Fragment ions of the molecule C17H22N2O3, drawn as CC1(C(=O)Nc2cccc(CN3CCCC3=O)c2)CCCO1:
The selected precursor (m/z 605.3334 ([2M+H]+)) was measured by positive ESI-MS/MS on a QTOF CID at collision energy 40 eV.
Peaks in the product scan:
85.066; 10 [C5H9O+]
190.123; 4 [C12H16NO+]
191.119; 48 [C11H15N2O+]
218.118; 33 [C13H16NO2+]
303.171; 100 [C17H23N2O3+]
CCS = 235.1
